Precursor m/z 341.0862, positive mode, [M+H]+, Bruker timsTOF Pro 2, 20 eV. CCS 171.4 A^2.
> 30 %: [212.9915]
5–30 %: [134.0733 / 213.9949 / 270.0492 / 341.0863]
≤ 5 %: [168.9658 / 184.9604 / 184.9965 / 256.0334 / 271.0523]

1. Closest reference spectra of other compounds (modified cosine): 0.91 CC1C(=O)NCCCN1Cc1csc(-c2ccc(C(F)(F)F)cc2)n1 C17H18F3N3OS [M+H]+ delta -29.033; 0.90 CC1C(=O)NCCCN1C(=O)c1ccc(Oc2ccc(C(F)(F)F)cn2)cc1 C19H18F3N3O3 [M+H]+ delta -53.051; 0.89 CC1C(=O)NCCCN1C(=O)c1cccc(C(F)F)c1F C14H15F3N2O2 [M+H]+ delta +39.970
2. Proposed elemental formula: C15H21BrN2O2
3. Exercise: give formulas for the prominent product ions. 270.0492 C12H17BrNO+, 256.0334 C11H15BrNO+, 212.9915 C9H10BrO+, 134.0733 C9H10O+
4. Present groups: amide; primary amine; benzene ring; aryl bromide
5. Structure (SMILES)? CCOc1ccc(Br)cc1CN(C(=O)C(C)N)C1CC1
